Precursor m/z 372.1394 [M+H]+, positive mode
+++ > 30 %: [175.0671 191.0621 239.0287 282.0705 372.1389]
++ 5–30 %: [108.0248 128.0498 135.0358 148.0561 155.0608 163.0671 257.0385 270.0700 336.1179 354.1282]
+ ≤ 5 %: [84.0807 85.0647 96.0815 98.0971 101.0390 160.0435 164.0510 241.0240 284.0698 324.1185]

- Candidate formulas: C16H22FN3O4S (+1.7 ppm), C12H21N9OS2 (+2.9 ppm), C14H22ClN7OS (+7.1 ppm); 94 CHNOPSFCl formulas within 10 ppm
- What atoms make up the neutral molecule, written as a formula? C16H22FN3O4S
- Label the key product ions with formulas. 282.0705 C12H13FN3O2S+, 239.0287 C10H8FN2O2S+, 175.0671 C10H8FN2+
- Top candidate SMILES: Cc1cnn(-c2ccc(S(=O)(=O)N(C)CC(C)(CO)CO)cc2F)c1
- Instrument: Bruker timsTOF Pro 2
- CE: 20/40/60 eV combined
- Collision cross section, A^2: 183.1
